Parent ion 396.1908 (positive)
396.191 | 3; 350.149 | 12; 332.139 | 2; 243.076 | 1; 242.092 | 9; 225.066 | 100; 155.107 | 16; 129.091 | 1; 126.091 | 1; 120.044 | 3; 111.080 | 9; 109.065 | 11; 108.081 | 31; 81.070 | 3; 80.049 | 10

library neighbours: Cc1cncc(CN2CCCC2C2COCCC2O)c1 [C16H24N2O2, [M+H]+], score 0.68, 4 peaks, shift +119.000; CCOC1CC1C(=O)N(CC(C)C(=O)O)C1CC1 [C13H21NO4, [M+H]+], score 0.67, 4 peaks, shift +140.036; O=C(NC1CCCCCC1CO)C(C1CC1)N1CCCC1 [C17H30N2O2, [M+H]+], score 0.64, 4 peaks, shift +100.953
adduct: [M+H]+
neutral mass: 395.1845
candidate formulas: C22H25N3O4 (-2.5 ppm), C12H29ClF3N7S (-2.7 ppm), C12H26ClF4N7O (+3.0 ppm), C15H30N3O7P (+3.5 ppm); 42 CHNOPSFCl formulas within 5 ppm
formula: C22H25N3O4
fragments: 225.066 C13H9N2O2+; 155.107 C9H15O2+; 108.081 C7H10N+
smiles: O=C(NC1CC(OCC)C12CCCO2)c1cccc(NC(=O)c2cccnc2)c1
instrument: Orbitrap ID-X
collision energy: 20% (normalized)
